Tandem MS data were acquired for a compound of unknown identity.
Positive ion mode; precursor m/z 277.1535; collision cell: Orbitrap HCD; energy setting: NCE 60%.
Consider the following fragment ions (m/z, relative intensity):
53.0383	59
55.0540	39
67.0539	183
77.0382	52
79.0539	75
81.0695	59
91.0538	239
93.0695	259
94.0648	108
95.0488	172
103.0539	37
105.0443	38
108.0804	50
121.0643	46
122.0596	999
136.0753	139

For [M+H]+ the neutral molecule weighs 277.1535 - 1.0073 = 276.1462.
8 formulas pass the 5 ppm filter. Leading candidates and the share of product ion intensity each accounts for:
C9H21N6O2P -0.5 ppm, 97%
C8H17FN8O2 +1.4 ppm, 97%
C15H20N2O3 -4.2 ppm, 100%
C13H19F3N2O +4.6 ppm, 97%
The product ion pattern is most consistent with C15H20N2O3 (mass error -4.2 ppm, RDBE 7).
Product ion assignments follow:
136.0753 C8H10NO+, loss of C7H11NO2
122.0596 C7H8NO+, loss of C8H13NO2
95.0488 C6H7O+, loss of C9H14N2O2
94.0648 C6H8N+, loss of C9H13NO3
93.0695 C7H9+, loss of C8H12N2O3
91.0538 C7H7+, loss of C8H14N2O3
79.0539 C6H7+, loss of C9H14N2O3
67.0539 C5H7+, loss of C10H14N2O3
53.0383 C4H5+, loss of C11H16N2O3
Candidate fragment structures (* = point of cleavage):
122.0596 *C(=O)c1cc(C)[nH]c1C
94.0648 *c1cc(C)[nH]c1C
Our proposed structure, Cc1cc(C(=O)N2CCC3(CC2)CC3C(=O)O)c(C)[nH]1, matches the formula C15H20N2O3.
